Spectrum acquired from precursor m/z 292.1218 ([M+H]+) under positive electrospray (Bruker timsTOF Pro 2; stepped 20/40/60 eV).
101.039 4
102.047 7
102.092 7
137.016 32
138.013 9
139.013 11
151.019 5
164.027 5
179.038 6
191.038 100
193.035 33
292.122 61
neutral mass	291.1138
formula	C15H18ClN3O
fragments	191.038 C10H8ClN2+; 179.038 C9H8ClN2+; 102.092 C5H12NO+
smiles	CC(C)(C)C(=O)NCc1nc(-c2ccc(Cl)cc2)c[nH]1
name	N-{[4-(4-chlorophenyl)-1H-imidazol-2-yl]methyl}-2,2-dimethylpropanamide
